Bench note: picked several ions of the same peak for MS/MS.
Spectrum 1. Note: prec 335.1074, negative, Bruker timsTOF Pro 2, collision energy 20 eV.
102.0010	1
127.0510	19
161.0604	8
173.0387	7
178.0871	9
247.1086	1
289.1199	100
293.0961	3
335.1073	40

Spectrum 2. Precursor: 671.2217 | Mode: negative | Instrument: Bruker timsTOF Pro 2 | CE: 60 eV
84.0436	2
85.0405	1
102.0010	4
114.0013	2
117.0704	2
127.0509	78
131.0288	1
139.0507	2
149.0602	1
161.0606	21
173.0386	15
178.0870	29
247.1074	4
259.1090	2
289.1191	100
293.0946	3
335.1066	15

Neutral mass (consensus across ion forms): 336.1147 from 335.1074 as [M-H]-; 336.1145 from 671.2217 as [2M-H]-
Formula: C16H20N2O4S
Identify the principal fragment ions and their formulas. from the [2M-H]- precursor, 289.1191 C15H17N2O4-; 178.0870 C10H12NO2-; 173.0386 C6H9N2O2S-; 161.0606 C10H9O2-; 127.0509 C5H7N2O2-
Structural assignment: CC(=O)N1CSCC1C(=O)NCC(Cc1ccccc1)C(=O)O
